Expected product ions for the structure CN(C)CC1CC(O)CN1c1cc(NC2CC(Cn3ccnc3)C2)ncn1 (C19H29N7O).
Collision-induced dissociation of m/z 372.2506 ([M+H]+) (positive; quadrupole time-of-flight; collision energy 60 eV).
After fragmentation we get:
- 82.066 [5] (C5H8N+)
- 147.067 [15] (C7H7N4+)
- 148.074 [9]
- 161.083 [16] (C8H9N4+)
- 166.098 [11] (C8H12N3O+)
- 173.083 [5] (C9H9N4+)
- 175.098 [4] (C9H11N4+)
- 189.114 [10] (C10H13N4+)
- 192.113 [8] (C10H14N3O+)
- 193.109 [10] (C9H13N4O+)
- 199.098 [6] (C11H11N4+)
- 201.115 [14] (C11H13N4+)
- 205.108 [5] (C10H13N4O+)
- 217.108 [7] (C11H13N4O+)
- 219.125 [100] (C11H15N4O+)
- 259.155 [18] (C14H19N4O+)
CCS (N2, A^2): 191.1
